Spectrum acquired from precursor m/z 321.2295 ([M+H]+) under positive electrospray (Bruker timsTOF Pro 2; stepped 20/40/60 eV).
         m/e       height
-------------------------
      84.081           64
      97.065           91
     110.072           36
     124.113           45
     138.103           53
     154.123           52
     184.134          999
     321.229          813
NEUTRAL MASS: 320.2212
PRECURSOR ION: C17H29N4O2+
FRAGMENTS: 184.134 C10H18NO2+; 154.123 C9H16NO+; 138.103 C7H12N3+; 124.113 C8H14N+; 110.072 C5H8N3+; 97.065 C6H9O+; 84.081 C5H10N+
FORMULA: C17H28N4O2
RDBE: 6
GROUPS: tertiary amine, morpholine
SMILES: c1(C2CCC2)nnc(CN2CC(C)OC3(CCOCC3)C2)n1C
